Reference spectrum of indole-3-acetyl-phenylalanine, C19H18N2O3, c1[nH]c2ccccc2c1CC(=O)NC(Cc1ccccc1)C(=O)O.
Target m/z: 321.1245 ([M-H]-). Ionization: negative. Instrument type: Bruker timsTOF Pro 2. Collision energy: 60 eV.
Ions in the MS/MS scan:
164.0722:11[C9H10NO2-] 147.0451:58[C9H7O2-] 130.0660:7[C9H8N-] 128.0507:24[C9H6N-] 118.0661:3[C8H8N-] 116.0507:8[C8H6N-] 103.0550:100[C8H7-] 91.0539:6[C7H7-] 77.0390:6[C6H5-] 72.0096:17[C2H2NO2-]
CCS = 179.6
